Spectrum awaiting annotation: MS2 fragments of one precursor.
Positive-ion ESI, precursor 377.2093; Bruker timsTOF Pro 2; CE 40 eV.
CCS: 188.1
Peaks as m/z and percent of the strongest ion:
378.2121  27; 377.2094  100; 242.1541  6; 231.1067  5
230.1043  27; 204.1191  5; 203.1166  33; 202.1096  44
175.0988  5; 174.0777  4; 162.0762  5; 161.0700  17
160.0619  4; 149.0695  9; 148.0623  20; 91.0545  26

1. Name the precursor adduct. [M+H]+
2. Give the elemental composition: C21H24N6O
3. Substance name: N-benzyl-N-cyclopropyl-1-{1H-pyrazolo[3,4-d]pyrimidin-4-yl}piperidine-4-carboxamide
4. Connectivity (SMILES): O=C(C1CCN(c2ncnc3[nH]ncc23)CC1)N(Cc1ccccc1)C1CC1
